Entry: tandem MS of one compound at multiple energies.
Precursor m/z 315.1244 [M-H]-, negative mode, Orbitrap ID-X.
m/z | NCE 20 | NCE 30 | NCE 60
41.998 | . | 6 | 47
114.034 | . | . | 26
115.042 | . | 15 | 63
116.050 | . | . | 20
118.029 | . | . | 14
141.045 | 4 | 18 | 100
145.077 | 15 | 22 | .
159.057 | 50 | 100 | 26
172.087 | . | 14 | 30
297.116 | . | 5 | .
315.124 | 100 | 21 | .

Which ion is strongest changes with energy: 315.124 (C19H15N4O-) at the low end, 141.045 (C9H5N2-) at the high end.
1. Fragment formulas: 172.087 C10H10N3-, 159.057 C9H7N2O-, 145.077 C9H9N2-, 141.045 C9H5N2-, 116.050 C8H6N-, 115.042 C8H5N-, 114.034 C8H4N-, 41.998 CNO-
2. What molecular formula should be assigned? C19H16N4O
3. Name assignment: 1h-indole-7-carboxylic acid,[(1-methyl-1h-indol-3-yl)methylene]hydrazide
4. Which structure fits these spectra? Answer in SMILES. Cn1cc(C=NNC(=O)c2cccc3cc[nH]c23)c2ccccc21
